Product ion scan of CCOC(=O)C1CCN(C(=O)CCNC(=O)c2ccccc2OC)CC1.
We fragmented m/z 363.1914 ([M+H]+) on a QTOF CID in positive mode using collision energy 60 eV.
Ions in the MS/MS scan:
77.039 311
79.054 42
84.081 25
92.026 89
105.033 27
112.076 25
120.021 34
135.044 999
